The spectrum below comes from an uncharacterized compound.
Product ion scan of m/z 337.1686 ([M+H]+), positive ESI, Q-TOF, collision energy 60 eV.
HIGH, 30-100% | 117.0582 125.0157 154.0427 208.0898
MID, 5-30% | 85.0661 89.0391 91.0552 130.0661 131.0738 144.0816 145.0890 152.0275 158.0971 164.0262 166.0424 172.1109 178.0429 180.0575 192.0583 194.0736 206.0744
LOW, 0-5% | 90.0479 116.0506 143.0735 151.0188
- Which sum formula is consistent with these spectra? C18H25ClN2O2
- Give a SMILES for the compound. Cc1ccc(Cl)cc1N1CCC(CNC(=O)C2CCOCC2)C1
